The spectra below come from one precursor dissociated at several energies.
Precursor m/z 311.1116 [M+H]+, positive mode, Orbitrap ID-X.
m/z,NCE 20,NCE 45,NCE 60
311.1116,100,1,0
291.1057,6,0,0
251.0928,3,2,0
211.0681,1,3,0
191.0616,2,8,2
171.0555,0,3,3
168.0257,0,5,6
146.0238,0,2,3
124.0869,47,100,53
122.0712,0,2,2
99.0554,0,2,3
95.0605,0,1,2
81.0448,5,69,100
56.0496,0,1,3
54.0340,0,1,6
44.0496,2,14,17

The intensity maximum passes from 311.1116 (C14H14F3N4O+) at low energy to 81.0448 (C4H5N2+) at high energy.
Question: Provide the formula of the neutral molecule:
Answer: C14H13F3N4O
Question: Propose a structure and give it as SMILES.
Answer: O=C(Nc1ccccc1C(F)(F)F)N1CCn2cncc2C1
